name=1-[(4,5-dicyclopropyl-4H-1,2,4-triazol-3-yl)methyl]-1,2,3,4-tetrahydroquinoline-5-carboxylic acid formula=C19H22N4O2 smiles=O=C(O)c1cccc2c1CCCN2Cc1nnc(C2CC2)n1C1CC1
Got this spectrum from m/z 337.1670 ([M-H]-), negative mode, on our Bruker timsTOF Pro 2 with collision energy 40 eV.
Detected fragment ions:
253.147=100, 251.130=2, 249.115=3, 132.081=11, 131.074=36, 122.072=9, 121.064=44
